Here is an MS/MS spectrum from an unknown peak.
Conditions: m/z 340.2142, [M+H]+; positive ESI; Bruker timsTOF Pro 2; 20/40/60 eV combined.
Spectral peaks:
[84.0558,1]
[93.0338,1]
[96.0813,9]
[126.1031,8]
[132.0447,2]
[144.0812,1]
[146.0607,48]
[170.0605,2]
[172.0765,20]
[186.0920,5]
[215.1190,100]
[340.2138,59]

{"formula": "C19H25N5O", "smiles": "CCCn1c(C)nnc1CN1CCCC(c2nc3ccccc3o2)C1"}
